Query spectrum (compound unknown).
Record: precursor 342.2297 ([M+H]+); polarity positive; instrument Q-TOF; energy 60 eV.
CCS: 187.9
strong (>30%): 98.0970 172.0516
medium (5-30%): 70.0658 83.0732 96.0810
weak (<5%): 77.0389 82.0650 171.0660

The [M+H]+ assignment implies a neutral mass of 342.2297 - 1.0073 = 341.2224 Da.
Q: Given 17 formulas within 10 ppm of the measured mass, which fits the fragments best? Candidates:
C16H28FN5O2 -0.8 ppm, 99%
C17H32N3O2P -2.3 ppm, 99%
C19H27N5O +2.5 ppm, 100%
Preferred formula C19H27N5O -- +2.5 ppm, RDBE 9, strongest fragment support.
Explaining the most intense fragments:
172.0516 C9H6N3O+, loss of C10H22N2
98.0970 C6H12N+, loss of C13H16N4O
96.0810 C6H10N+, loss of C13H18N4O
83.0732 C5H9N+, loss of C14H19N4O
70.0658 C4H8N+, loss of C15H20N4O
Cleavage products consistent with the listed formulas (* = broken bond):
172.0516 *C(=O)c1ncn(-c2ccccc2)n1
98.0970 *C1CCN(C)CC1
96.0810 *C1CCN(C)CC1
83.0732 *C1CCN(*)CC1
Structure: CC(C)CN(C(=O)c1ncn(-c2ccccc2)n1)C1CCN(C)CC1 (C19H27N5O).
